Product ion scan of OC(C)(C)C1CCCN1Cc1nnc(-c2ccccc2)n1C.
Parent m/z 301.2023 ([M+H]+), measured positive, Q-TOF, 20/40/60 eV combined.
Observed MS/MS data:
[84.082, 0.079] C5H10N+
[95.087, 0.020] C7H11+
[97.090, 0.024] C6H11N+
[112.113, 0.306] C7H14N+
[113.104, 0.049]
[124.113, 0.090] C8H14N+
[142.124, 1.000] C8H16NO+
[160.088, 0.124] C9H10N3+
[172.088, 0.031] C10H10N3+
[283.193, 0.127] C17H23N4+
[301.203, 0.185] C17H25N4O+
